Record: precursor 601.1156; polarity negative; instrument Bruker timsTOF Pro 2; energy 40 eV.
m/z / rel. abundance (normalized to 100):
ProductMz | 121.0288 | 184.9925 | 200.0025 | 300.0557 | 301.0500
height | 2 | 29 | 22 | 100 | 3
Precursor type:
[2M-H]-
Molecular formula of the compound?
C12H15NO6S
Major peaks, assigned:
300.0557 C12H14NO6S-, 200.0025 C7H6NO4S-, 184.9925 C7H5O4S-
Contained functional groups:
carboxylic acid, sulfonamide, benzene ring
Annotation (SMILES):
CC(C)C(NS(=O)(=O)c1cccc2c1OCO2)C(=O)O
